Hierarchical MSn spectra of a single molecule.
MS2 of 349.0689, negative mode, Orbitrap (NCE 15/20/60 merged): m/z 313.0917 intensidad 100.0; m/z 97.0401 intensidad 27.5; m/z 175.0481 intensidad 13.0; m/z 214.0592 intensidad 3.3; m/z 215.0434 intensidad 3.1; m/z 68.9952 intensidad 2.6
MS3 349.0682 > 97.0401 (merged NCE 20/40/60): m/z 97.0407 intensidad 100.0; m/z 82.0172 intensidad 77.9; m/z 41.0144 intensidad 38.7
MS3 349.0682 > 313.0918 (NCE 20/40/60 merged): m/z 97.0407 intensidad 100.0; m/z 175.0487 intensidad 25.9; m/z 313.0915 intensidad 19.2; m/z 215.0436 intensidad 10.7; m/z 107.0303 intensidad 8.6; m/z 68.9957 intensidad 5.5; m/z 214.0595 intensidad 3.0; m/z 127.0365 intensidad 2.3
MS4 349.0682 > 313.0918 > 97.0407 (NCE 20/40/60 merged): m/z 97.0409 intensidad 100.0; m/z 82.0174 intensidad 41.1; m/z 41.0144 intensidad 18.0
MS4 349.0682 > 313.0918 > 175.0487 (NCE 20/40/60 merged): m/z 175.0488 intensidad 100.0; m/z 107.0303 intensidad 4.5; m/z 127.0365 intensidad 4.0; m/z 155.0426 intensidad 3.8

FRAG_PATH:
C13H13ClF3N4O2- -(C9H8ClF3N2O)-> C4H5N2O-
C13H13ClF3N4O2- -(ClH)-> C13H12F3N4O2- -(C9H7F3N2O)-> C4H5N2O-
C13H13ClF3N4O2- -(ClH)-> C13H12F3N4O2- -(C6H6N2O2)-> C7H6F3N2-
Note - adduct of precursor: [M+Cl]-. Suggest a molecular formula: C13H13F3N4O2. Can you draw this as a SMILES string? Cc1cc(NC(=O)Cn2nc(C(F)(F)F)cc2C2CC2)no1.
